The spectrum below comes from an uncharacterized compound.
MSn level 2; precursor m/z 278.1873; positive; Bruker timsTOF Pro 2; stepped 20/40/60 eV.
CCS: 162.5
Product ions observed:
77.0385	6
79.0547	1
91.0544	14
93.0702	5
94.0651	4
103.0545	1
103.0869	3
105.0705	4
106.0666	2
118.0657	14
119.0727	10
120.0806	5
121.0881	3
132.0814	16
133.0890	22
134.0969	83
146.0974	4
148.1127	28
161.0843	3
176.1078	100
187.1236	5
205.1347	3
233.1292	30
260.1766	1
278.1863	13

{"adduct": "[M+H]+", "neutral_mass": "277.1790", "precursor_ion": "C15H24N3O2+", "formula": "C15H23N3O2", "groups": "amide, aniline nitrogen, benzene ring", "name": "3-[3-(dimethylamino)phenyl]-N-[(ethylcarbamoyl)methyl]propanamide", "smiles": "CCNC(=O)CNC(=O)CCc1cccc(N(C)C)c1"}
